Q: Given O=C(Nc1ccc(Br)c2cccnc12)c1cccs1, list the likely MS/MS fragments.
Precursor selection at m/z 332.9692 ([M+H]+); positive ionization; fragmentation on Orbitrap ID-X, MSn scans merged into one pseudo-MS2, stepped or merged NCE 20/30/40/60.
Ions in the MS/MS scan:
82.995 | 13 [C4H3S+]; 110.990 | 100 [C5H3OS+]; 127.041 | 6 [C9H5N+]; 205.960 | 5 [C9H5BrN+]; 314.959 | 23 [C14H8BrN2S+]; 332.969 | 24 [C14H10BrN2OS+]
